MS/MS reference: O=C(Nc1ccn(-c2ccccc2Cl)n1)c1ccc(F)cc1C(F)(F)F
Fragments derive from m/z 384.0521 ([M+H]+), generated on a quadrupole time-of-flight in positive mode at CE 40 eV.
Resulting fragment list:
intense: [191.0119	344.0402	366.0422]
moderate: [142.0528	148.0199	163.0172	170.0218	177.0218]
faint: [141.0448	149.0166	150.0111	168.0258	190.0280	324.0346	364.0469]
CCS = 178.4
